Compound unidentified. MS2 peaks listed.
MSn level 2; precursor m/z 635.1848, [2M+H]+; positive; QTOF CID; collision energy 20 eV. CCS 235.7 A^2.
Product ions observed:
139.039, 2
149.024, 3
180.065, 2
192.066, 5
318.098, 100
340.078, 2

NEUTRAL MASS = 317.0899
PRECURSOR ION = C32H31N2O12+
FRAGMENTS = 318.098 C16H16NO6+; 192.066 C10H10NO3+; 149.024 C8H5O3+
FORMULA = C16H15NO6
RDBE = 10
GROUPS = carboxylic acid, amide, benzene ring, furan
SMILES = Cc1oc(CN(C)C(=O)c2cccc3c2OCO3)cc1C(=O)O
